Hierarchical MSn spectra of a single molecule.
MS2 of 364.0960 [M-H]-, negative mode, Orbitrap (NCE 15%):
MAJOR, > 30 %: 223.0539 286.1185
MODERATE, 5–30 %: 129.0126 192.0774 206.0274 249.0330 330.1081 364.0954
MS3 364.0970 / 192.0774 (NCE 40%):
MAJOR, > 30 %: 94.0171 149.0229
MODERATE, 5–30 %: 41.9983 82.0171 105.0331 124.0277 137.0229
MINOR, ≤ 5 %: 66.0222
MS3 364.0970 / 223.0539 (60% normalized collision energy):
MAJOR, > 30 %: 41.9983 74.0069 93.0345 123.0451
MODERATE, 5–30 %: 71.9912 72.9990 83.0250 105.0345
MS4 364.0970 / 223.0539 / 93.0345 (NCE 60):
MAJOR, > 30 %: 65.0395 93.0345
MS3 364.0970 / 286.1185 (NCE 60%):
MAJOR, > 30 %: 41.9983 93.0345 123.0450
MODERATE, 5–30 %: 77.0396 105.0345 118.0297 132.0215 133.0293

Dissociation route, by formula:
C16H18N3O5S-, minus C7H8O3S gives C9H10N3O2-
C16H18N3O5S-, minus C6H7NO3 gives C10H11N2O2S-, minus C4H6N2OS gives C6H5O-
C16H18N3O5S-, minus CH2O2S gives C15H16N3O3-
1. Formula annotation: C16H19N3O5S
2. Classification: Organoheterocyclic compounds > Lactams > Beta lactams
3. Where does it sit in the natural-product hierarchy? Amino acids and Peptides > β-lactams > Penicillins
4. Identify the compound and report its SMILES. CC1(C)SC2C(NC(=O)C(N)c3ccc(O)cc3)C(=O)N2C1C(=O)O
5. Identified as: amoxicillin
